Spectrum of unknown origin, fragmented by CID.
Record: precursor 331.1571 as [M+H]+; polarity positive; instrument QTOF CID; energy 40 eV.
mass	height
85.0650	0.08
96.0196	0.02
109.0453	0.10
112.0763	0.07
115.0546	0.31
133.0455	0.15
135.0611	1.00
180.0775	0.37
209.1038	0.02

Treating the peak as [M+H]+ leaves a neutral of 331.1571 - 1.0073 = 330.1498 Da.
Even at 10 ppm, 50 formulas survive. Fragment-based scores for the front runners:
C10H19FN10S -0.2 ppm, 100%
C14H20F2N4O3 -1.6 ppm, 100%
C17H19FN4O2 +1.9 ppm, 100%
C12H20ClFN8 +4.5 ppm, 100%
C10H16F2N10O +6.5 ppm, 100%
In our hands C17H19FN4O2 and C10H19FN10S covered the product ions equally; we went with C17H19FN4O2 (+1.9 ppm, RDBE 10).
Fragment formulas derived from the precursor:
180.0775 C8H10N3O2+, loss of C9H10FN
135.0611 C9H8F+, loss of C8H12N4O2
133.0455 C9H6F+, loss of C8H14N4O2
115.0546 C9H7+, loss of C8H13FN4O2
109.0453 C7H6F+, loss of C10H14N4O2; fluorobenzyl
Parts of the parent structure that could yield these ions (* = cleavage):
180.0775 *C(=O)c1cn(CC2(C)COC2)nn1
135.0611 *CCC(*)c1ccccc1F
133.0455 *CCC(*)c1ccccc1F
109.0453 *C(*)c1ccccc1F
The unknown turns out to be 4-[2-(2-fluorophenyl)azetidine-1-carbonyl]-1-[(3-methyloxetan-3-yl)methyl]-1H-1,2,3-triazole; its formula is C17H19FN4O2 and its SMILES is CC1(Cn2cc(C(=O)N3CCC3c3ccccc3F)nn2)COC1.
